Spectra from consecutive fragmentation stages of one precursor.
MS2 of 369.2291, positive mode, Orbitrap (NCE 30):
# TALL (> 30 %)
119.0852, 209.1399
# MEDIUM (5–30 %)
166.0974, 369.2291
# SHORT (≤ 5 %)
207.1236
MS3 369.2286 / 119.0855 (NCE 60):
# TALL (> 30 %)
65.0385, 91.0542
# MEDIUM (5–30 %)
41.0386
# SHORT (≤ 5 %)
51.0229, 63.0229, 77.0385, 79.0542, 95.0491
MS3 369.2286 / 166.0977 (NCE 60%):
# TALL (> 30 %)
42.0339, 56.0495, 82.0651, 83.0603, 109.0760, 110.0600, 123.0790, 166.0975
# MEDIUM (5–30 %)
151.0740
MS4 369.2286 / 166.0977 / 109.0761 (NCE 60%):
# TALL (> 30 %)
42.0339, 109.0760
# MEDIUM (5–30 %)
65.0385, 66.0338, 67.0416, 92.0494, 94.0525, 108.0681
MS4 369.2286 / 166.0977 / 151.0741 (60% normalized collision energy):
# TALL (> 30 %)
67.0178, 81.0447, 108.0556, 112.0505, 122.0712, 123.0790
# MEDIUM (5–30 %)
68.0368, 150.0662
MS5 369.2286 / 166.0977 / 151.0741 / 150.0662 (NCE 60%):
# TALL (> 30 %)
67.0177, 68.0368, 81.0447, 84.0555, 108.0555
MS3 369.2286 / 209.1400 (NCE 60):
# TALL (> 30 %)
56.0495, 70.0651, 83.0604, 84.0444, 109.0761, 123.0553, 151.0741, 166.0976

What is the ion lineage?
C21H29N4O2+, minus C12H18N4O2 gives C9H11+
C21H29N4O2+, minus C13H17NO gives C8H12N3O+, minus C2H3NO gives C6H9N2+
C21H29N4O2+, minus C13H17NO gives C8H12N3O+, minus CH3 gives C7H9N3O+, minus H gives C7H8N3O+
C21H29N4O2+, minus C11H12O gives C10H17N4O+
Adduct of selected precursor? [M+H]+
State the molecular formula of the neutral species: C21H28N4O2
Structure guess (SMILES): c1cccc(C(C)(C)CC(=O)N2CCN(c3nc(C)cc(OC)n3)CC2)c1
